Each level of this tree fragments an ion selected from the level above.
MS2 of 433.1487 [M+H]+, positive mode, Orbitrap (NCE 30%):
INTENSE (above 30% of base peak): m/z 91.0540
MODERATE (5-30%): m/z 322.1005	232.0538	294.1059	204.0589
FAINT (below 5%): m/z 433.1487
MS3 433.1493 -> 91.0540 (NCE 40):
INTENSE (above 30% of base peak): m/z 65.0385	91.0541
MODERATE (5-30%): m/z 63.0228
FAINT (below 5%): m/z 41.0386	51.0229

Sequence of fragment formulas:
C24H22FN4OS+ -(C17H15FN4OS)-> C7H7+
Write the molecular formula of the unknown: C24H21FN4OS
Compound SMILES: O=C(CSc1nnc(Cc2ccccc2)n1Cc1ccccc1)Nc1ccc(F)cc1
